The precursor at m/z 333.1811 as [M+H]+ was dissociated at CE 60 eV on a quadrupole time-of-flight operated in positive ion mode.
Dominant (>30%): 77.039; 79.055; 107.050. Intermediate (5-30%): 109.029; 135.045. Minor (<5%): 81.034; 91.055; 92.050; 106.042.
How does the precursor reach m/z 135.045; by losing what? C10H18N2O2
Composition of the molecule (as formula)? C18H24N2O4
Any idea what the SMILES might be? NC(=O)C1CCOC1C1CCN(C(=O)c2ccoc2C2CC2)CC1
